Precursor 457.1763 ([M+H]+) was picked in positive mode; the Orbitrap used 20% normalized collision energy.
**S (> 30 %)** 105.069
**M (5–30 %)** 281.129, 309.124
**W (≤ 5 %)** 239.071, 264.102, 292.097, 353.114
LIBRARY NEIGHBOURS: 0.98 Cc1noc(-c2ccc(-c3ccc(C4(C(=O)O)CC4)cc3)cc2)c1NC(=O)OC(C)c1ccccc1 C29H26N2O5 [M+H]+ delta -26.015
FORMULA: C27H24N2O5
SMILES: Cc1noc(-c2ccc(-c3ccc(CC(=O)O)cc3)cc2)c1NC(=O)OC(C)c1ccccc1
